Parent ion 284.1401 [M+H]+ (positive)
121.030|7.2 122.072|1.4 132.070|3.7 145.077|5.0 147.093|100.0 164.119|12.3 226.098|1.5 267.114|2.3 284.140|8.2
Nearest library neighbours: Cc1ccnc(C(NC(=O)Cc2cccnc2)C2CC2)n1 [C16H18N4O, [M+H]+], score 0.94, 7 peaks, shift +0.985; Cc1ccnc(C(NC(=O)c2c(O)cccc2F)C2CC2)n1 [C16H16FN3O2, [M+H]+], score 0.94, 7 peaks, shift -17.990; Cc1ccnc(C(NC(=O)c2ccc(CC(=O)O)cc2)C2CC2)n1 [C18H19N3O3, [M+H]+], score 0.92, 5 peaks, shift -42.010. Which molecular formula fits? C16H17N3O2. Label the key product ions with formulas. 164.119 C9H14N3+, 147.093 C9H11N2+, 145.077 C9H9N2+, 132.070 C8H8N2+, 121.030 C7H5O2+. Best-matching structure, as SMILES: Cc1ccnc(C(NC(=O)c2ccccc2O)C2CC2)n1. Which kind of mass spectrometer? Bruker timsTOF Pro 2. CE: 20 eV. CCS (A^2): 165.9.
